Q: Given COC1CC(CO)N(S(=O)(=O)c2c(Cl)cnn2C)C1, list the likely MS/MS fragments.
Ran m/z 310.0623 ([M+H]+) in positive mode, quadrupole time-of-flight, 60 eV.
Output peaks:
strong (>30%): 80.0376 [C4H4N2+] 117.0220 [C4H6ClN2+] 89.0035 73.9801 87.9953 80.0501 [C5H6N+] 115.0069 116.0143
medium (5-30%): 98.0608 [C5H8NO+] 81.0453 [C4H5N2+] 68.0503 [C4H6N+] 131.0007 75.9960 82.0654 [C5H8N+] 82.0536 [C4H6N2+] 100.0765 [C5H10NO+]
